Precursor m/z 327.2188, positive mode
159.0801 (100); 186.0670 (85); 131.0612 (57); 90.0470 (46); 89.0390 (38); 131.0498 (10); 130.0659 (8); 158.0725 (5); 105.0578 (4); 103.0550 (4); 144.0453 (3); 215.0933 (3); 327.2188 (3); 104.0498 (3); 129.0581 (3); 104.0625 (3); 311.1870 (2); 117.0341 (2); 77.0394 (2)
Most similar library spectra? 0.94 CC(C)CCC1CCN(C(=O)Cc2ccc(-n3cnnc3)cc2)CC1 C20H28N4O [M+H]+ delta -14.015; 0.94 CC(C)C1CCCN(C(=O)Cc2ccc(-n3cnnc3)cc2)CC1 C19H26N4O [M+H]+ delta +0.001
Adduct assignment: [M+H]+
Possible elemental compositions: C19H26N4O (+2.6 ppm), C19H34S2 (+4.1 ppm), C14H26F4N4 (+6.6 ppm), C13H31ClN4O3 (+9.4 ppm); 20 CHNOPSFCl formulas within 10 ppm
What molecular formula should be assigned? C19H26N4O
Proposed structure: CC1(C)CN(C(=O)Cc2ccc(-n3cnnc3)cc2)CC(C)(C)C1
Chemical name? 1-(3,3,5,5-tetramethylpiperidin-1-yl)-2-[4-(4H-1,2,4-triazol-4-yl)phenyl]ethan-1-one
Which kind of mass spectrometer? Bruker timsTOF Pro 2
CE: 60 eV
CCS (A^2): 195.8
